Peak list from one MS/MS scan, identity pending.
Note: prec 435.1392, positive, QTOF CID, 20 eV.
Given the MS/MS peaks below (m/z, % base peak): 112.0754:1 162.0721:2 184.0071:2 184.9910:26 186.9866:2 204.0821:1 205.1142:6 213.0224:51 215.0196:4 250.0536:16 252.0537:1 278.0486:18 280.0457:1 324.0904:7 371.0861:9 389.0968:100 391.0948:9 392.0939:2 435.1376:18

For [M+H]+ the neutral molecule weighs 435.1392 - 1.0073 = 434.1319.
Searched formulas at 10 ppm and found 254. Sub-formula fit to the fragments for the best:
C20H21F2N4O3P 0.0 ppm, 96%
C14H23FN8O3S2 +0.2 ppm, 96%
C18H24F2N2O6S -0.9 ppm, 96%
C22H19FN6OS -1.3 ppm, 96%
C21H23FN2O5S +1.7 ppm, 96%
Candidates C21H23FN2O5S and C20H21F2N4O3P explain the spectrum equally; C21H23FN2O5S is correct (+1.7 ppm, RDBE 11).
Main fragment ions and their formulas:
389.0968 C19H18FN2O4S+, loss of ethanol (C2H6O)
371.0861 C19H16FN2O3S+, loss of C2H8O2
324.0904 C15H18NO5S+, loss of C6H6FN
278.0486 C13H12NO4S+, loss of C8H12FNO
250.0536 C12H12NO3S+, loss of C9H12FNO2
205.1142 C12H14FN2+, loss of C9H10O5S
Parts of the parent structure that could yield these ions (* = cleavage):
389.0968 *C(=O)c1ccccc1S(=O)(=O)N1CCC(C(=O)Nc2ccc(F)cc2)CC1
324.0904 *C(=O)C1CCN(S(=O)(=O)c2ccccc2C(=O)OCC)CC1
278.0486 *C(=O)c1ccccc1S(=O)(=O)N1CCC(C(*)=O)CC1
Output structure CCOC(=O)c1ccccc1S(=O)(=O)N1CCC(C(=O)Nc2ccc(F)cc2)CC1, formula C21H23FN2O5S.
